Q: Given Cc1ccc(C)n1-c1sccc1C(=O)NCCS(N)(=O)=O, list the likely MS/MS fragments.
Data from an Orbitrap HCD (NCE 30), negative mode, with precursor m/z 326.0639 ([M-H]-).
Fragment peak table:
> 30 % | 79.981
5–30 % | 149.002 61.970 41.998
≤ 5 % | 326.063 105.996 93.996 63.962
